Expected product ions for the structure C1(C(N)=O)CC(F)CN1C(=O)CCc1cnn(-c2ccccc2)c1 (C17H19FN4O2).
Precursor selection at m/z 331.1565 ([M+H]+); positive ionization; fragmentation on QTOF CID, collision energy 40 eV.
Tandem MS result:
68.0498	5
88.0562	46
128.0500	4
130.0651	4
133.0778	6
145.0762	9
157.0766	100
199.0873	71
